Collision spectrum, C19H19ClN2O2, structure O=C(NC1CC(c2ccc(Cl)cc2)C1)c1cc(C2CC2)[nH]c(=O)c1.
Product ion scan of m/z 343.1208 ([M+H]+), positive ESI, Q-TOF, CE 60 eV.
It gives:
89.0395, 0.15 C7H5+; 91.0548, 0.19 C7H7+; 105.0706, 0.09 C8H9+; 106.0665, 0.17 C7H8N+; 115.0550, 0.22 C9H7+; 116.0512, 0.30 C8H6N+; 117.0584, 0.52 C8H7N+; 125.0160, 0.12 C7H6Cl+; 128.0631, 0.08 C10H8+; 129.0707, 0.13 C10H9+; 130.0730, 0.21; 132.0818, 0.26 C9H10N+; 134.0609, 0.22 C8H8NO+; 135.0687, 1.00; 142.0658, 0.11 C10H8N+; 150.0922, 0.41; 159.0921, 0.13 C10H11N2+; 160.0765, 0.14 C10H10NO+; 177.1029, 0.30 C10H13N2O+
